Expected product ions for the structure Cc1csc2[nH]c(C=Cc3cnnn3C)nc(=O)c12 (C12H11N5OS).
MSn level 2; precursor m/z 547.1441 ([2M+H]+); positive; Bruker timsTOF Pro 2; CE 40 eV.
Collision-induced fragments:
- S (over 30%): 274.076 [C12H12N5OS+]
- M (5 to 30%): 205.043 246.069
CCS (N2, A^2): 243.2
